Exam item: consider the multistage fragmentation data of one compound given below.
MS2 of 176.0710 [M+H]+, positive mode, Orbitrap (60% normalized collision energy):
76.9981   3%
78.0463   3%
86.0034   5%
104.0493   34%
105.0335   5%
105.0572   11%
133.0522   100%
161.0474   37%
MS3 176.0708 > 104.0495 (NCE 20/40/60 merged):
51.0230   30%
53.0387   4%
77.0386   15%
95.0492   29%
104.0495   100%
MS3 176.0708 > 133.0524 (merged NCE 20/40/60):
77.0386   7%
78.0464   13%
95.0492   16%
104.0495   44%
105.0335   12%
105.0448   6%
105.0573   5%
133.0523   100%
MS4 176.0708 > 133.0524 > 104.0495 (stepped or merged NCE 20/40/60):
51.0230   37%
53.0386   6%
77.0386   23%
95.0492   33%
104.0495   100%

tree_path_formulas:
C10H10NO2+ -(C2H3O)-> C8H7NO+ -(CHO)-> C7H6N+
Give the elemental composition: C10H9NO2. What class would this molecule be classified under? Isoquinolines and derivatives / Isoquinolones and derivatives. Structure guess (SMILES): COc1c[nH]c(=O)c2ccccc12. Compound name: 4-methoxy-2h-isoquinolin-1-one.
